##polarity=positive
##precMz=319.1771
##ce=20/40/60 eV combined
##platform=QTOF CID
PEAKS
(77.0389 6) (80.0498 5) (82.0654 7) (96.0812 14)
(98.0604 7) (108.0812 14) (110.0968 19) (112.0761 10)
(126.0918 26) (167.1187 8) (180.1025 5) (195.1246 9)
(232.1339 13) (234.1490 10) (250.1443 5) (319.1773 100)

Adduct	[M+H]+
Neutral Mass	318.1692
Precursor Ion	C16H23N4O3+
Fragments	126.0918 C7H12NO+, 110.0968 C7H12N+, 96.0812 C6H10N+
Diagnostic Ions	77.0389 = phenyl
Formula	C16H22N4O3
Rdbe	8
Groups	alcohol; methoxy; tertiary amine; benzene ring; pyrrolidine
Smiles	COc1ccccc1OCCN1CCC(O)(Cn2ccnn2)C1
